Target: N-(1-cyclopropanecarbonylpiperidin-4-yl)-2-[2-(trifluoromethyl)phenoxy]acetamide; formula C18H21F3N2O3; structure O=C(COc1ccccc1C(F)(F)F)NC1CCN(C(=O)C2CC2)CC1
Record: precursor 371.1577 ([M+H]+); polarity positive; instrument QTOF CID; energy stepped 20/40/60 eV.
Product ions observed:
Minor (below 5%): 243.1140,110.0608,82.0657
Intermediate (5-30%): 69.0339
Dominant (above 30% of base peak): 371.1585,303.1320,152.1079,84.0811
Ion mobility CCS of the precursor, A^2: 184.5
